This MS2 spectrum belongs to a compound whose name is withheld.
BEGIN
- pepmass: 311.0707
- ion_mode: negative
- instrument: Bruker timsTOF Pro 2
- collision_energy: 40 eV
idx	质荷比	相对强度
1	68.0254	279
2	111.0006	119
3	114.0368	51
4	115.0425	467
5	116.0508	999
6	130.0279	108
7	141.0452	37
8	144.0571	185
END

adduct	[M-H]-
formula	C16H13ClN4O
smiles	O=C(NCc1ccc(Cl)cc1)c1cccc(-n2ccnn2)c1
